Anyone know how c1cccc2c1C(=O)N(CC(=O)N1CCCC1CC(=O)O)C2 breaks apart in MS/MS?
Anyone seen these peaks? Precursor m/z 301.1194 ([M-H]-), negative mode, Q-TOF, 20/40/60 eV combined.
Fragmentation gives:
301.1169 (16%) (C16H17N2O4-); 257.1294 (100%) (C15H17N2O2-); 166.0764 (3%); 146.0610 (19%) (C9H8NO-); 144.0452 (22%) (C9H6NO-); 132.0451 (3%) (C8H6NO-); 128.0708 (6%) (C6H10NO2-)
